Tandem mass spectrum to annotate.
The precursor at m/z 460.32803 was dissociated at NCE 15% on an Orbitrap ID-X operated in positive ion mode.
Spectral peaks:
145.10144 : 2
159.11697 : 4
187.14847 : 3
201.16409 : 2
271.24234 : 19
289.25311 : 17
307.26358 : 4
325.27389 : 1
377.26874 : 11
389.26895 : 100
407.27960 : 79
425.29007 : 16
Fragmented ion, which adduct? [M+NH4]+
Molecule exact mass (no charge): 442.2931
Precursor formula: C24H46NO7+
Main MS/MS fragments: 407.27960 C24H39O5+, 389.26895 C24H37O4+, 271.24234 C20H31+
Formula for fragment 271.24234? C20H31+
Lost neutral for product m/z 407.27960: H7NO2
Formula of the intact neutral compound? C24H42O7
Note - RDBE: 4
What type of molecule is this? Diterpenoids
Please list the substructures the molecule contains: carboxylic acid, ester, alcohol
In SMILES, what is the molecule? CC(CCOC(=O)CCC(=O)O)CCC1(C)C(C)CCC2(C)C1CC(O)C(O)C2(C)O
